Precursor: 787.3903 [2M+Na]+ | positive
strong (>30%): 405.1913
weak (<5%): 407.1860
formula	C21H26N4O3
instrument	Bruker timsTOF Pro 2
collision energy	60 eV
ccs	271.9
